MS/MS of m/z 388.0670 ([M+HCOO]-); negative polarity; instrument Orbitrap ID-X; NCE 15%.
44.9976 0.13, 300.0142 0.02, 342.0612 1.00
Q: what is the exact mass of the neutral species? 343.0684
Which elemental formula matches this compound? C17H18BrN3
Identify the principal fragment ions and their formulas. 342.0612 C17H17BrN3-
What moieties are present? benzene ring; imidazole; aryl bromide
Q: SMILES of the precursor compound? CC(C)n1c(NCc2ccc(Br)cc2)nc2ccccc21
Which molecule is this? N-[(4-BROMOPHENYL)METHYL]-1-(PROPAN-2-YL)-1H-1,3-BENZODIAZOL-2-AMINE
